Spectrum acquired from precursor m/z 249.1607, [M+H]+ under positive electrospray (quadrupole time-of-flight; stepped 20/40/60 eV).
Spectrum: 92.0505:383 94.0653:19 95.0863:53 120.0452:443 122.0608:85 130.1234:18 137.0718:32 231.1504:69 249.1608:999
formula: C14H20N2O2
groups: amide, pyridine
smiles: C(NC(=O)c1cccnc1C)C1CCC(C)(C)O1
